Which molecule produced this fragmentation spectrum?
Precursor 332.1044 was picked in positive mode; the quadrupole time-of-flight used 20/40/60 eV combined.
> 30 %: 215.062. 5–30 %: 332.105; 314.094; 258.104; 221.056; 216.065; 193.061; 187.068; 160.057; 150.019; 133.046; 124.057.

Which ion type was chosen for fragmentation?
[M+H]+
What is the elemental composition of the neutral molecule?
C16H14FN3O4
Which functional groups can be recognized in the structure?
carboxylic acid, amide, benzene ring, pyridine, aryl fluoride
Suggested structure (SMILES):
CN(CC(=O)Nc1cccc(F)c1)C(=O)c1ccc(C(=O)O)nc1
